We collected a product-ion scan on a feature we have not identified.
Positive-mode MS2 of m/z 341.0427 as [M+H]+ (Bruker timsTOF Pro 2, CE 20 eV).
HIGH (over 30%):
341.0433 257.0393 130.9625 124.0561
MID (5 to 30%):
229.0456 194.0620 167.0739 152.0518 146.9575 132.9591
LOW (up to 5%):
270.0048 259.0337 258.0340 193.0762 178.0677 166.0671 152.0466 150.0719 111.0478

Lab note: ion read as [M+H]+, so M = 341.0427 - 1.0073 = 340.0354 Da.
Taking C14H13FN2O3S2 from the 136 candidates at 10 ppm (+0.8 ppm error, RDBE 9).
Diagnostic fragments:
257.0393 C10H10FN2O3S+, loss of C4H4S
167.0739 C9H10FNO+, loss of C5H4NO2S2
150.0719 C9H9FN+, loss of C5H5NO3S2
130.9625 C4H3OS2+, loss of C10H11FN2O2
124.0561 C7H7FN+, loss of C7H7NO3S2
Which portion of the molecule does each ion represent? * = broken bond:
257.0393 *S(=O)(=O)NC1CCN(c2ccccc2F)C1=O
167.0739 *CCN(C(*)=O)c1ccccc1F
124.0561 *CN(*)c1ccccc1F
Annotated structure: N-[1-(2-fluorophenyl)-2-oxopyrrolidin-3-yl]thiophene-2-sulfonamide (C14H13FN2O3S2), O=C1C(NS(=O)(=O)c2cccs2)CCN1c1ccccc1F
